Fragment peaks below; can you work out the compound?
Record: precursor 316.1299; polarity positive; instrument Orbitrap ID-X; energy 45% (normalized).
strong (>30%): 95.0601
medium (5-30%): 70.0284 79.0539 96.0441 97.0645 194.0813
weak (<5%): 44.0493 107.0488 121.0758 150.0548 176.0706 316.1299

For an [M+H]+ ion, the uncharged species has mass 316.1299 - 1.0073 = 315.1226 Da.
We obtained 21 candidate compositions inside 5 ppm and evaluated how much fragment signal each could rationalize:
C9H17N9O2S +0.1 ppm, 100%
C13H18FN3O5 -1.3 ppm, 100%
C16H17N3O4 +2.3 ppm, 100%
C11H18ClN7O2 +5.0 ppm, 100%
Candidate C16H17N3O4 preferred (+2.3 ppm, RDBE 10); candidates such as C9H17N9O2S achieve the same coverage only with more heteroatom kinds.
With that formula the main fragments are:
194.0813 C10H12NO3+, loss of C6H6N2O
176.0706 C10H10NO2+, loss of C6H8N2O2
97.0645 C6H9O+, loss of C10H9N3O3
96.0441 C5H6NO+, loss of C11H12N2O3
95.0601 C5H7N2+, loss of C11H11NO4
79.0539 C6H7+, loss of C10H11N3O4
70.0284 C3H4NO+, loss of C13H14N2O3
Observed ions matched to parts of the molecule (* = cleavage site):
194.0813 *C(C)N1C(=O)C2C3CCC(O3)C2C1=O
97.0645 *C1C2CCC(O2)C1*
95.0601 *Nc1ccncc1
70.0284 *NC(=O)C(*)C
Compound: CC(C(=O)Nc1ccncc1)N1C(=O)C2C3CCC(O3)C2C1=O; Formula: C16H17N3O4
